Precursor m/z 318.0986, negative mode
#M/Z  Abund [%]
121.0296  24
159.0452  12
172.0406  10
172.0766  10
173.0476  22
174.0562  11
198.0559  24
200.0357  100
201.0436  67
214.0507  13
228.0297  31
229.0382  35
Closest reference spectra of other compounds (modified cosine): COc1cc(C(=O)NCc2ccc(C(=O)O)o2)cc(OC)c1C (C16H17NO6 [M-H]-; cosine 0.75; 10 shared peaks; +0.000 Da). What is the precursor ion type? [M-H]-. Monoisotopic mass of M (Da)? 319.1056. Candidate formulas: C16H17NO6 (+0.9 ppm), C9H17N7O4S (-1.2 ppm), C10H18FN7S2 (+3.0 ppm), C12H18F5NOS (+9.2 ppm); 56 CHNOPSFCl formulas within 10 ppm. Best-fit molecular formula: C16H17NO6. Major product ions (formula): 174.0562 C10H8NO2-, 172.0406 C10H6NO2-, 159.0452 C10H7O2-. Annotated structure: COc1cc(C)c(C(=O)NCc2ccc(C(=O)O)o2)cc1OC. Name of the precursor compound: 5-{[(4,5-dimethoxy-2-methylphenyl)formamido]methyl}furan-2-carboxylic acid. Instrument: Bruker timsTOF Pro 2. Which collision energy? 60 eV. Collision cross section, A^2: 178.4.
